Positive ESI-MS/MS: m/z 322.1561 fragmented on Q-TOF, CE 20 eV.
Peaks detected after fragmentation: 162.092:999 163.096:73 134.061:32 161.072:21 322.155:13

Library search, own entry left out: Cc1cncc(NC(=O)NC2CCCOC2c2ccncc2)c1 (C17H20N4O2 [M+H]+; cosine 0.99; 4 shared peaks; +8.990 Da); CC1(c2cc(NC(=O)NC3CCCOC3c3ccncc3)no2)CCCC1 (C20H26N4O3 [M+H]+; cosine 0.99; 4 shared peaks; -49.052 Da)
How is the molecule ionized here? [M+H]+
Exact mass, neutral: 321.1477
So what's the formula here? C19H19N3O2
Substructures: amide; benzene ring; pyridine; indole
Resolved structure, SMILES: c1cc2ccc(C(=O)NC3CCCOC3c3ccncc3)cc2[nH]1
